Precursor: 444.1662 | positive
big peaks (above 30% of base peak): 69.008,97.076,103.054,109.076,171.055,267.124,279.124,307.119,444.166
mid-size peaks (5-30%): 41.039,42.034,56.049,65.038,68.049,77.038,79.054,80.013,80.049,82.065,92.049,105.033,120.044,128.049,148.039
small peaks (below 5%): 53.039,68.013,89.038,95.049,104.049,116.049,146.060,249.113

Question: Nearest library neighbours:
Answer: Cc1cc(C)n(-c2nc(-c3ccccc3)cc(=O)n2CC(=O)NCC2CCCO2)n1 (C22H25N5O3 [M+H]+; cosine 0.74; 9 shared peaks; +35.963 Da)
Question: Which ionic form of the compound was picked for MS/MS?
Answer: [M+H]+
Question: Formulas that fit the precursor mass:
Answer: C17H31Cl2N3O6 (-0.2 ppm), C24H21N5O4 (-1.0 ppm), C20H30Cl2F3NO2 (-3.7 ppm); 95 CHNOPSFCl formulas within 5 ppm
Question: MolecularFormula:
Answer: C24H21N5O4
Question: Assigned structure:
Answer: Cc1cc(C)n(-c2nc(-c3ccccc3)cc(=O)n2CC(=O)Nc2ccc3c(c2)OCO3)n1
Question: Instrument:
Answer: Orbitrap ID-X, MSn scans merged into one pseudo-MS2
Question: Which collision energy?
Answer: merged NCE 20/30/40/60
